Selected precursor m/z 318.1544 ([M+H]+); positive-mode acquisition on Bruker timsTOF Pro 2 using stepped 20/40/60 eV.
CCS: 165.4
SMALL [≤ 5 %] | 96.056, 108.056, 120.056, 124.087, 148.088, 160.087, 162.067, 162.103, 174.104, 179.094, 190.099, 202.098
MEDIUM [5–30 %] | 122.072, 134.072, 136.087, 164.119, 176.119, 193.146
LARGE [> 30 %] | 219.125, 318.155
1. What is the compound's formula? C13H18F3N5O
2. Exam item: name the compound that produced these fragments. 3-(4-cyclopropyl-4H-1,2,4-triazol-3-yl)-N-(2,2,2-trifluoroethyl)piperidine-1-carboxamide
3. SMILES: C1(c2nncn2C2CC2)CCCN(C(=O)NCC(F)(F)F)C1
